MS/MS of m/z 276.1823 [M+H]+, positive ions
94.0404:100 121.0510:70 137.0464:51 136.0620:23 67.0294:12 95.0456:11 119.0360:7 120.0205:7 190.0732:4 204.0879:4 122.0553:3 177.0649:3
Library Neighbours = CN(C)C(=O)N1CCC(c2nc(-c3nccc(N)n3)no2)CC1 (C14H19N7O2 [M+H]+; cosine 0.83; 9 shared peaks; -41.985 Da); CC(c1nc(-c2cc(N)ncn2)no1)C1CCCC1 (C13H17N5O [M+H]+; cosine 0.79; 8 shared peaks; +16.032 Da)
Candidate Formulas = C14H21N5O (+1.5 ppm), C11H22FN5O2 (-2.7 ppm), C14H29NS2 (+3.2 ppm), C9H21F4N5 (+6.2 ppm), C13H25NO5 (+6.4 ppm); 7 CHNOPSFCl formulas within 10 ppm
Formula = C14H21N5O
Fragments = 136.0620 C5H6N5+; 121.0510 C5H5N4+; 94.0404 C4H4N3+
Groups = pyrimidine
Smiles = CCC(Cc1nc(-c2nccc(N)n2)no1)C(C)(C)C
Instrument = Bruker timsTOF Pro 2
Collision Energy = 60 eV
Ccs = 174.9
